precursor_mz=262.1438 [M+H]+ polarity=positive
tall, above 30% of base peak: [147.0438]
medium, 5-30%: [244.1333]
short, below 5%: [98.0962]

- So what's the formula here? C15H19NO3
- Calculated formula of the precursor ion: C15H20NO3+
- What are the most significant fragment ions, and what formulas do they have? 244.1333 C15H18NO2+; 147.0438 C9H7O2+
- Please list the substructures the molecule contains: amide, alcohol, benzene ring, piperidine
- SMILES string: CC1(O)CCCN(C(=O)c2ccc3c(c2)CCO3)C1
- Instrument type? Orbitrap ID-X
- Which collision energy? NCE 30%
